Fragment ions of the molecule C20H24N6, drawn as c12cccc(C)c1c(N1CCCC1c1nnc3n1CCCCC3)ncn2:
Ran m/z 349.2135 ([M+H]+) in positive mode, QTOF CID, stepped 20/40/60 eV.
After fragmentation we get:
70.0655,5 | 78.0342,3 | 95.0608,3 | 116.0501,6 | 134.0720,21 | 135.0801,12 | 138.1031,11 | 143.0611,25 | 145.0763,2 | 148.0878,10 | 157.0640,2 | 160.0874,5 | 172.0875,5 | 190.1343,85 | 212.1185,82 | 349.2138,100
Collision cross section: 184.7
